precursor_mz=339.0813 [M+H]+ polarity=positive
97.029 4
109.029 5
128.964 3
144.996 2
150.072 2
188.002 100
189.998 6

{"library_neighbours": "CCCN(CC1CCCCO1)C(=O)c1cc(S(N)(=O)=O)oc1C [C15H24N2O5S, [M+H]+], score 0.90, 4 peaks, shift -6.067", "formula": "C15H15FN2O4S", "precursor_ion": "C15H16FN2O4S+", "smiles": "C1(c2ccc(NC(=O)c3cc(S(N)(=O)=O)oc3C)cc2F)CC1", "instrument": "Bruker timsTOF Pro 2", "collision_energy": "40 eV", "ccs": "187.7"}
